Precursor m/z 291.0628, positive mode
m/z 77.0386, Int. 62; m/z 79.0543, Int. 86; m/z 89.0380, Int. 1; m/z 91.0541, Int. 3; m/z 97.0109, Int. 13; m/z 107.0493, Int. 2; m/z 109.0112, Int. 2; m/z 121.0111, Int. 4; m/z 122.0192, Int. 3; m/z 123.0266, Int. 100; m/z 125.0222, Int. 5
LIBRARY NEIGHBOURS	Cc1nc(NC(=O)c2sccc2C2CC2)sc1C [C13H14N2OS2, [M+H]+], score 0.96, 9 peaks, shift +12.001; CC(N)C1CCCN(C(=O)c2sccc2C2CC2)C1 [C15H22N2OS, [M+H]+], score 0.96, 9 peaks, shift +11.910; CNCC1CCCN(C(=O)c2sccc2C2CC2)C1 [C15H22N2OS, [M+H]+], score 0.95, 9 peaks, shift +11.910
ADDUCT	[M+H]+
FORMULA	C14H14N2OS2
PRECURSOR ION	C14H15N2OS2+
FRAGMENTS	123.0266 C7H7S+; 121.0111 C7H5S+; 97.0109 C5H5S+
RDBE	9
SMILES	O=C(Nc1nc(C2CC2)cs1)c1sccc1C1CC1
INSTRUMENT	Bruker timsTOF Pro 2
COLLISION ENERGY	60 eV
CCS	164.8
